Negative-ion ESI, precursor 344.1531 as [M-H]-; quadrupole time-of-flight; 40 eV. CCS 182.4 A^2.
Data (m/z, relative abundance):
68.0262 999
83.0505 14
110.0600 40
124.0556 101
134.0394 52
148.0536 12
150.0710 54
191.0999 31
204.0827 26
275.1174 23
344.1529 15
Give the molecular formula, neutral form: C17H20FN5O2. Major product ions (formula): 150.0710 C9H9FN-; 134.0394 C8H5FN-; 124.0556 C7H7FN-; 110.0600 C6H8NO-; 68.0262 C2H2N3-. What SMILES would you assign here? Cc1cc(F)ccc1N1CCCC(NC(=O)CCn2cncn2)C1=O. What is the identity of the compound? N-[1-(4-fluoro-2-methylphenyl)-2-oxopiperidin-3-yl]-3-(1H-1,2,4-triazol-1-yl)propanamide.
